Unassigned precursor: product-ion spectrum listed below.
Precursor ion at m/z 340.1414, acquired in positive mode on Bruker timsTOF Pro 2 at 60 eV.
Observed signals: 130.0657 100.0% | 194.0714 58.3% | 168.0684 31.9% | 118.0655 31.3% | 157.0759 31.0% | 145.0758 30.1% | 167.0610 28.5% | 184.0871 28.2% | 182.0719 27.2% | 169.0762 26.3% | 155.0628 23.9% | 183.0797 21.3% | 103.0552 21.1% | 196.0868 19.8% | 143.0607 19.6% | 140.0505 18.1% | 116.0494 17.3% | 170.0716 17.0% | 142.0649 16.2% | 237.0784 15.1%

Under [M+H]+, neutral M equals 340.1414 - 1.0073 = 339.1341 Da.
Accurate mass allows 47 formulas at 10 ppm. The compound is C17H17N5O3 (+2.9 ppm, 12 rings plus double bonds).
What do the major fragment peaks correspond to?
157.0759 C10H9N2+, loss of C7H9N3O3
155.0628 C10H7N2+, loss of C7H11N3O3
145.0758 C9H9N2+, loss of C8H9N3O3
130.0657 C9H8N+, loss of C8H10N4O3
118.0655 C8H8N+, loss of C9H10N4O3
Solution: 2-methoxy-1-[4-({3-methyl-[1,2]oxazolo[5,4-d]pyrimidin-4-yl}amino)-2,3-dihydro-1H-indol-1-yl]ethan-1-one (C17H17N5O3), SMILES COCC(=O)N1CCc2c(Nc3ncnc4onc(C)c34)cccc21.
